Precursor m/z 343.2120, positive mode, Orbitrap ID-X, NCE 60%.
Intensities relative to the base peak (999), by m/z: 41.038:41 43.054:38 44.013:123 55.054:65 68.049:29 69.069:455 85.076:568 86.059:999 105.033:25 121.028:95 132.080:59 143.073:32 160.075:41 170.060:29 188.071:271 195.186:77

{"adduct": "[M+H]+", "neutral_mass": "342.2056", "candidate_formulas": "C14H27ClN8 (0.0 ppm), C11H30N6O4S (-0.6 ppm), C16H32F2O3S (+2.0 ppm), C19H26N4O2 (-2.5 ppm), C12H31FN6S2 (+3.4 ppm); 18 CHNOPSFCl formulas within 5 ppm", "formula": "C19H26N4O2", "precursor_ion": "C19H27N4O2+", "groups": "amide, benzene ring", "smiles": "n1nc2ccccc2c(=O)n1CCCC(=O)NC1CCCC(C)C1C"}
